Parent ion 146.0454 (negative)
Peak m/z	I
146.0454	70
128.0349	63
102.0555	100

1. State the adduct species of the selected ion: [M-H]-
2. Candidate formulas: C5H9NO4 (-3.3 ppm)
3. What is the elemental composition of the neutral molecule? C5H9NO4
4. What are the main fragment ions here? 128.0349 C5H6NO3-; 102.0555 C4H8NO2-
5. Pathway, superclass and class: Amino acids and Peptides; Small peptides
6. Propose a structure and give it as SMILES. NC(CCC(=O)O)C(=O)O
7. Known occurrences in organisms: Caenorhabditis elegans, Pisum sativum, among others
8. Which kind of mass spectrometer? Orbitrap ID-X
9. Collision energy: stepped or merged NCE 15/20/60
